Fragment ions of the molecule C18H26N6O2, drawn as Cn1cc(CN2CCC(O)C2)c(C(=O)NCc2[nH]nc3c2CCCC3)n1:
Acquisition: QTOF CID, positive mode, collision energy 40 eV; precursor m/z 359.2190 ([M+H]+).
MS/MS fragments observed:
123.056	44	C6H7N2O+
133.076	65	C8H9N2+
135.092	999	C8H11N2+
138.067	94	C6H8N3O+
243.124	133	C13H15N4O+
254.141	30	C14H16N5+
272.151	28	C14H18N5O+
Collision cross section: 196.7
